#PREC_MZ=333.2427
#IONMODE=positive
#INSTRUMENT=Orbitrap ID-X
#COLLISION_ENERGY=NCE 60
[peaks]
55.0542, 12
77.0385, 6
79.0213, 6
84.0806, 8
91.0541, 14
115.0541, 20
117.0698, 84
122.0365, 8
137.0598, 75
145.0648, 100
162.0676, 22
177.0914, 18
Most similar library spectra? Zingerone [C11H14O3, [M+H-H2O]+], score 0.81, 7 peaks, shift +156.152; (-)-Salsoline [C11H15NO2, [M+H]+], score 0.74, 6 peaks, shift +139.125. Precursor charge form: [M+H-H2O]+. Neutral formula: C21H34O4. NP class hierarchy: Polyketides / Aromatic polyketides / Catechols with side chains. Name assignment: 10-Gingerol. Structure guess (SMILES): CCCCCCCCCC(O)CC(=O)CCc1ccc(O)c(OC)c1.
